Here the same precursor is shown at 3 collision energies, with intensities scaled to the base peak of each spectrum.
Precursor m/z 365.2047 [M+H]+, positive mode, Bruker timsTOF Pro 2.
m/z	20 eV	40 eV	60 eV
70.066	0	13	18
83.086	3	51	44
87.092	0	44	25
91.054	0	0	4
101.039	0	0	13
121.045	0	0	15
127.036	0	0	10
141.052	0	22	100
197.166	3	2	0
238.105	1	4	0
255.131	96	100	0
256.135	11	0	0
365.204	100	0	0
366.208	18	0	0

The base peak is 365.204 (C20H27F2N2O2+) when the collision energy is low and 141.052 (C8H7F2+) when it is high.
Which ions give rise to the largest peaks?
255.131 C13H17F2N2O+, 141.052 C8H7F2+, 127.036 C7H5F2+, 101.039 C8H5+, 87.092 C4H11N2+, 83.086 C6H11+, 70.066 C4H8N+
What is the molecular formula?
C20H26F2N2O2
Enter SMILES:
O=C(CCc1cccc(F)c1F)NC1CCN(C(=O)C2CCCCC2)C1
